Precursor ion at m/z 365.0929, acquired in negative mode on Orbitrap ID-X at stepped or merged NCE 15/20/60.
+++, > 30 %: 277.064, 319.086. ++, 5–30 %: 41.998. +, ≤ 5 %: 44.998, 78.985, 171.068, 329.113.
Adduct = [M+HCOO]-
Neutral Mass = 320.0943
Formula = C14H16N4O3S
Diagnostic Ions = 41.998 = cyanate
Class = Pyrroles / Substituted pyrroles
Name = Eniporide
Smiles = Cc1cc(-n2cccc2)c(S(C)(=O)=O)cc1C(=O)N=C(N)N
